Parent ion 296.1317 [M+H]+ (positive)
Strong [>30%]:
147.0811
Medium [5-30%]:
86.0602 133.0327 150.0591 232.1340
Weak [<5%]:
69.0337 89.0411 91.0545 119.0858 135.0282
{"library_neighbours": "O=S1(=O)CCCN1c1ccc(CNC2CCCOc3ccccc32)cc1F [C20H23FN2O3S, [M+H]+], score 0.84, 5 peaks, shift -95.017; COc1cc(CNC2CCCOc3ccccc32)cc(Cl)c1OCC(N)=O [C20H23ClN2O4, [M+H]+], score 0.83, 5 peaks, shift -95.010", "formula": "C15H21NO3S", "fragments": "232.1340 C14H18NO2+, 150.0591 C5H12NO2S+, 147.0811 C10H11O+, 133.0327 C5H9O2S+, 86.0602 C4H8NO+", "diagnostic_ions": "91.0545 = benzyl/tropylium", "rdbe": "6", "name": "3-methanesulfinyl-2-methyl-N-(2,3,4,5-tetrahydro-1-benzoxepin-5-yl)propanamide", "smiles": "CC(CS(C)=O)C(=O)NC1CCCOc2ccccc21", "instrument": "Bruker timsTOF Pro 2", "collision_energy": "20 eV", "ccs": "168.4"}
